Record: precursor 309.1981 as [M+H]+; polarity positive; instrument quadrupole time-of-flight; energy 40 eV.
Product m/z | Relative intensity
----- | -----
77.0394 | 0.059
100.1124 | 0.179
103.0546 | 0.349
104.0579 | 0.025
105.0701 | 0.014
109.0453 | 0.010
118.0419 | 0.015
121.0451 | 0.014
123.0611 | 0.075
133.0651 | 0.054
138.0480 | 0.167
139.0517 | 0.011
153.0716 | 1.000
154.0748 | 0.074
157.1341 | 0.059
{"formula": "C17H25FN2O2", "name": "2-{[1-(2-fluoro-6-methoxyphenyl)ethyl]amino}-1-(4-methylpiperidin-1-yl)ethan-1-one", "smiles": "COc1cccc(F)c1C(C)NCC(=O)N1CCC(C)CC1"}
